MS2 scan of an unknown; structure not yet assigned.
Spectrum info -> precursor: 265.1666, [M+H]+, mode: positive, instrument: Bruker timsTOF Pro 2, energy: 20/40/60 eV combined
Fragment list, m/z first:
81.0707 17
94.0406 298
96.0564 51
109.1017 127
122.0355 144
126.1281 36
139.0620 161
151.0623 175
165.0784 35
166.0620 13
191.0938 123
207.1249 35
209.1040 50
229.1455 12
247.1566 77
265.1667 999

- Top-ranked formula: C13H20N4O2
- Can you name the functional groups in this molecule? amide
- Structure, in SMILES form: O=C(NC1CC(C)(C)OC1(C)C)c1nccnc1N
